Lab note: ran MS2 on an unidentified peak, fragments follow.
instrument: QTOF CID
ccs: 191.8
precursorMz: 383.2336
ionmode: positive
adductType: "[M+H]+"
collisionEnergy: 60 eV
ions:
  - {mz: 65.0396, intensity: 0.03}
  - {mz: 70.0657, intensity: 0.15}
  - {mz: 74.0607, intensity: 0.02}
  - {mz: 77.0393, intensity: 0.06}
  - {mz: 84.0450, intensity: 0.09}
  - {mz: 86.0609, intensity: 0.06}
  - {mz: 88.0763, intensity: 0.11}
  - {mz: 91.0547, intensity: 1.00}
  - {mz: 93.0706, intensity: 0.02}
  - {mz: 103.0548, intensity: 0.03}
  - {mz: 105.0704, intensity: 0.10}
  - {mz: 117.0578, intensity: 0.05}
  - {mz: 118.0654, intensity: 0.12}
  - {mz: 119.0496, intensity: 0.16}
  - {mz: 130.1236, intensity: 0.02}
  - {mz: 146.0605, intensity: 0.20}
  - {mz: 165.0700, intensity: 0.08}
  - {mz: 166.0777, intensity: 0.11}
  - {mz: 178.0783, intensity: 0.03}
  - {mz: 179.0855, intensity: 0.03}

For [M+H]+ the neutral molecule weighs 383.2336 - 1.0073 = 382.2263.
For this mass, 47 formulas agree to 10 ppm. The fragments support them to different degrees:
C23H30N2O3 +1.8 ppm, 100%
C17H31N6O2P +4.5 ppm, 96%
C20H34N2O3S -7.0 ppm, 99%
C18H28F2N6O -7.7 ppm, 100%
Result: C23H30N2O3 (+1.8 ppm, RDBE 10). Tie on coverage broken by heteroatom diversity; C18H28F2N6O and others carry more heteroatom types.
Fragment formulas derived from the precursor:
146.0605 C9H8NO+, loss of C14H23NO2
119.0496 C8H7O+, loss of C15H24N2O2
118.0654 C8H8N+, loss of C15H23NO3
105.0704 C8H9+, loss of C15H22N2O3
91.0547 C7H7+, loss of C16H24N2O3; benzyl/tropylium
88.0763 C4H10NO+, loss of C19H21NO2
86.0609 C4H8NO+, loss of C19H23NO2
84.0450 C4H6NO+, loss of C19H25NO2
70.0657 C4H8N+, loss of C19H23NO3
Possible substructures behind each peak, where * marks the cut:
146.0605 *Cc1ccccc1CNC(*)=O
119.0496 *COCc1ccccc1
118.0654 *Cc1ccccc1CN*
105.0704 *Cc1ccccc1C*
Structure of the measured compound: rac-(2R,7S)-N-({2-[(benzyloxy)methyl]phenyl}methyl)-2,7-dimethyl-1,4-oxazepane-4-carboxamide, C23H30N2O3, CC1CCN(C(=O)NCc2ccccc2COCc2ccccc2)CC(C)O1.
